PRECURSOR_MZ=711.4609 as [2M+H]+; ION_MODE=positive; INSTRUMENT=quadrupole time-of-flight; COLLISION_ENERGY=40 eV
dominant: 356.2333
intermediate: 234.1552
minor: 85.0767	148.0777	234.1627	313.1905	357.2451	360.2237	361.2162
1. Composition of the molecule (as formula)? C21H29N3O2
2. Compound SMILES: CNC(=O)c1ccc(CN2CCN(C(=O)CC3CCC4CC34)CC2)cc1
